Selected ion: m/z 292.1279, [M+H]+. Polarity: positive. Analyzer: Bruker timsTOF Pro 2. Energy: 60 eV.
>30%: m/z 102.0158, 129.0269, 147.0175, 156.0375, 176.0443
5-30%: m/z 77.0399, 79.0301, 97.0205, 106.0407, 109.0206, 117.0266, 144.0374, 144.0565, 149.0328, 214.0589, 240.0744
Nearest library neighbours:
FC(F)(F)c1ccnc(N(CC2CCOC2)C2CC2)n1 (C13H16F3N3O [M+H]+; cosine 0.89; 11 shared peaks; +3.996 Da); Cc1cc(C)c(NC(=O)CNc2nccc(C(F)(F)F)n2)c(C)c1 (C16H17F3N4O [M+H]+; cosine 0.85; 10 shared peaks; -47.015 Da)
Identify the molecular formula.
C12H16F3N3O2
Fragmentation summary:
240.0744 C11H9F3N3+, 214.0589 C9H7F3N3+, 149.0328 C5H4F3N2+, 147.0175 C5H2F3N2+
Substructures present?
alcohol; pyrrolidine; pyrimidine; trifluoromethyl
Best-matching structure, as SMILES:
OCC(CO)C1CCN(c2nccc(C(F)(F)F)n2)C1
